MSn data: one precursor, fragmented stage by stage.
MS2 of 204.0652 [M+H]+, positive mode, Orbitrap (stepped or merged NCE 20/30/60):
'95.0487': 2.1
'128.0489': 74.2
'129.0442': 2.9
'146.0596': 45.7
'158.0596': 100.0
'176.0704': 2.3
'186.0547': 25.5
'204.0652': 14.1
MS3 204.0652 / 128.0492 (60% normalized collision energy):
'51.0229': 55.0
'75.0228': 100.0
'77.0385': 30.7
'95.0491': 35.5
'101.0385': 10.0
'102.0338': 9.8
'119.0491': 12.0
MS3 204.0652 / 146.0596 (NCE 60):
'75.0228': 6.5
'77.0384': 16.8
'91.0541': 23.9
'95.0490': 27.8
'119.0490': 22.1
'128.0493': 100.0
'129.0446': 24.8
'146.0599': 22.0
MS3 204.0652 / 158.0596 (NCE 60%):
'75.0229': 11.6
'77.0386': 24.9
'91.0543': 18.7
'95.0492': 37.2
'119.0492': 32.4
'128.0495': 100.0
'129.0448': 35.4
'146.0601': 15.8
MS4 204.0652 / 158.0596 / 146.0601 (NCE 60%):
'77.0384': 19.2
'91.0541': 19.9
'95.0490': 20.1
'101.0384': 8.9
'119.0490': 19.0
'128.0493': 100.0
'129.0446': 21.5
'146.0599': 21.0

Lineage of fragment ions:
C11H10NO3+, minus C2H4O3 gives C9H6N+
C11H10NO3+, minus C2H2O2 gives C9H8NO+
C11H10NO3+, minus CH2O2 gives C10H8NO+, minus C gives C9H8NO+
What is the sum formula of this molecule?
C11H9NO3
SMILES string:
O=C(O)Cn1ccc2ccccc2c1=O
Annotated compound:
2-(1-OXOISOQUINOLIN-2(1H)-YL)ACETIC ACID
